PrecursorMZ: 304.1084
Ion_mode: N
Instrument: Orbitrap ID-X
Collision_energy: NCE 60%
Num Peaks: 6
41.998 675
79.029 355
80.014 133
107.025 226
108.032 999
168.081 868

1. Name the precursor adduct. [M-H]-
2. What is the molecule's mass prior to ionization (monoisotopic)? 305.1164
3. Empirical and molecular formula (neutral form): C18H15N3O2
4. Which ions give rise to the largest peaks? 168.081 C12H10N-; 108.032 C5H4N2O-; 107.025 C5H3N2O-; 79.029 C4H3N2-; 41.998 CNO-
5. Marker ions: 41.998 = cyanate
6. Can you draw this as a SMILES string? c12ccccc1nc(C1CC1)cc2C(=O)NN=Cc1ccoc1
